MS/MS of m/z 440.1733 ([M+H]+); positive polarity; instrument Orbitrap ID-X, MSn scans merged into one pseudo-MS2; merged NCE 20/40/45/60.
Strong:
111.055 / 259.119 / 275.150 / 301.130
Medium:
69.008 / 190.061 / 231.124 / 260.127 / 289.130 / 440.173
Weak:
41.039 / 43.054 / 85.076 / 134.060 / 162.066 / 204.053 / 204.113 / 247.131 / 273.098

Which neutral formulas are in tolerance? C22H22FN5O4 (+1.0 ppm), C20H24F3N5OS (+1.5 ppm), C21H26FNO8 (+4.0 ppm); 90 CHNOPSFCl formulas within 5 ppm
Which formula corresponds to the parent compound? C22H22FN5O4
SMILES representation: CCCc1nc2c3cc(OC)c(OC)cc3n(CC(=O)Nc3ccc(F)cc3)c(=O)n2n1
